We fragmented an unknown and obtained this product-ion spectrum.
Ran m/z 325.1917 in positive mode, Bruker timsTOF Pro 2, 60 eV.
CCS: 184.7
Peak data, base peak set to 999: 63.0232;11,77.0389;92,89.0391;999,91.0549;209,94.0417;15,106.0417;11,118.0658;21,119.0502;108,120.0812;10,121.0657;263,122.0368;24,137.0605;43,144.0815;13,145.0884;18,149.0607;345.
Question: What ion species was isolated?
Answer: [M+H]+
Question: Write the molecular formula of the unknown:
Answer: C20H24N2O2
Question: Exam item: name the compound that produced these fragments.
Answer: N-[2-(2,3-dihydro-1H-indol-1-yl)propyl]-3-(methoxymethyl)benzamide
Question: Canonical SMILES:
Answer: COCc1cccc(C(=O)NCC(C)N2CCc3ccccc32)c1
